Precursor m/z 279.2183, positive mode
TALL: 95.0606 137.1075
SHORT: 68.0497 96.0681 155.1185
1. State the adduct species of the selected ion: [M+H]+
2. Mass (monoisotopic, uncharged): 278.2107
3. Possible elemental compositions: C15H26N4O (+1.3 ppm), C12H27FN4O2 (-2.8 ppm), C14H30O5 (+6.1 ppm), C8H23FN10 (+6.8 ppm); 6 CHNOPSFCl formulas within 10 ppm
4. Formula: C15H26N4O
5. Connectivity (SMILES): Cc1nn(C(C)C)cc1CN(C)C1CCCCNC1=O
6. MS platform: Bruker timsTOF Pro 2
7. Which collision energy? stepped 20/40/60 eV
8. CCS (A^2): 168.3
